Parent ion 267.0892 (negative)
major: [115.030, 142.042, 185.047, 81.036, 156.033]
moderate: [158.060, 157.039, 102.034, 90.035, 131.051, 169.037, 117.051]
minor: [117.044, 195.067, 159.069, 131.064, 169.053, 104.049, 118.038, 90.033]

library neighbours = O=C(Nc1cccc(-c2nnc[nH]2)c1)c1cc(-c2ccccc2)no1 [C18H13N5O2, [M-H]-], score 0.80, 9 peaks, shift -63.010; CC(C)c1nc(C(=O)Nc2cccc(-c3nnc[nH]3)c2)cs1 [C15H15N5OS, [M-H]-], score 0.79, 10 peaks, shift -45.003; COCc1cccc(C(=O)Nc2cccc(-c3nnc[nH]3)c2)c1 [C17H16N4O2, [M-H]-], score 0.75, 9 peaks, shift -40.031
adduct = [M-H]-
formula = C14H12N4O2
groups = amide, benzene ring, furan
smiles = Cc1ccc(C(=O)Nc2cccc(-c3nnc[nH]3)c2)o1
instrument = Bruker timsTOF Pro 2
collision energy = 60 eV
ccs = 170.4
